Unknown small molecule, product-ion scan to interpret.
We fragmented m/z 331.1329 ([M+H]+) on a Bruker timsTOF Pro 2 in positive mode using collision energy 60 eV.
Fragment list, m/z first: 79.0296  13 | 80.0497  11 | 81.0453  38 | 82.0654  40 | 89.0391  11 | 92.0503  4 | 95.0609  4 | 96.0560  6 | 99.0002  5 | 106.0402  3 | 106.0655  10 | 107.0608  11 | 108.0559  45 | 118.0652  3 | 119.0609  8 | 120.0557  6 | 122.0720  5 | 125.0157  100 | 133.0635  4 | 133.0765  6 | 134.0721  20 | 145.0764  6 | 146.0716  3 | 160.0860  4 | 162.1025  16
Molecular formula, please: C17H19ClN4O
Give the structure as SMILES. c1cnc(N2CCC(C(=O)NCc3ccccc3Cl)CC2)cn1
